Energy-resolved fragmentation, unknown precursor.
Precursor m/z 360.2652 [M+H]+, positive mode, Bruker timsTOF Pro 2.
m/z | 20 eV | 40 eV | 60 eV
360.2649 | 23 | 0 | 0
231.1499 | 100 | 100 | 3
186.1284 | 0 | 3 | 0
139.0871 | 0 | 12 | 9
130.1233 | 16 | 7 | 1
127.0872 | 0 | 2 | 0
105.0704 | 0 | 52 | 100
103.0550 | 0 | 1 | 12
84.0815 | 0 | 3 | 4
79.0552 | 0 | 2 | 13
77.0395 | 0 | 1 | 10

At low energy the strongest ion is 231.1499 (C14H19N2O+), but at high energy 105.0704 (C8H9+) outgrows it.
- Major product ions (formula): 231.1499 C14H19N2O+, 139.0871 C7H11N2O+, 130.1233 C7H16NO+, 105.0704 C8H9+, 103.0550 C8H7+, 79.0552 C6H7+, 77.0395 C6H5+
- Give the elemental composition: C21H33N3O2
- Any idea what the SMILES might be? CCOCC1CCN(C(=O)NCC2CCN(CCc3ccccc3)C2)C1
